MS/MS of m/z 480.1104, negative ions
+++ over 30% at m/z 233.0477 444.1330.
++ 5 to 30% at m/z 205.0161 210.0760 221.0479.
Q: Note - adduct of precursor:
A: [M+Cl]-
Q: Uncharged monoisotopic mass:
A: 445.1404
Q: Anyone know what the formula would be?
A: C22H24ClN3O5
Q: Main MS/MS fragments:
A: 444.1330 C22H23ClN3O5-; 233.0477 C12H10ClN2O-; 221.0479 C11H10ClN2O-
Q: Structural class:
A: Piperidines
Q: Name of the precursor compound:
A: 7'-CHLORO-1-(3,4,5-TRIMETHOXYBENZOYL)-3',4'-DIHYDRO-1'H-SPIRO[PIPERIDINE-4,2'-QUINAZOLIN]-4'-ONE
Q: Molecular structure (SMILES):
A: COc1cc(C(=O)N2CCC3(CC2)NC(=O)c2ccc(Cl)cc2N3)cc(OC)c1OC
Q: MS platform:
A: Orbitrap ID-X
Q: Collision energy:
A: NCE 20/30/60 merged
